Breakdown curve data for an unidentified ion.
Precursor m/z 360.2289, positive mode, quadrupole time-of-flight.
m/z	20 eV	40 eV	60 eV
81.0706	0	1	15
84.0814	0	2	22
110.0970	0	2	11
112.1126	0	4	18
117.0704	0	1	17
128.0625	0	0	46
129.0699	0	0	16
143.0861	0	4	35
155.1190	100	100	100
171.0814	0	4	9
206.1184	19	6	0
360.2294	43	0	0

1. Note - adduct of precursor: [M+H]+
2. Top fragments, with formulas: 206.1184 C12H16NO2+, 155.1190 C8H15N2O+, 143.0861 C11H11+, 129.0699 C10H9+, 128.0625 C10H8+, 117.0704 C9H9+, 112.1126 C7H14N+, 110.0970 C7H12N+
3. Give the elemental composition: C20H29N3O3
4. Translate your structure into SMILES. CN1CCCC1CCNC(=O)N1CCC(c2ccccc2C(=O)O)CC1
